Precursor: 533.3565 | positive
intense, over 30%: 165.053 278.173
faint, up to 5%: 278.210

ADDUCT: [2M+Na]+
FORMULA: C14H25NO3
SMILES: CCC1CCCN(C(=O)CC(C)(C)CC(=O)O)C1
INSTRUMENT: Bruker timsTOF Pro 2
COLLISION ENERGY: 60 eV
CCS: 241.0
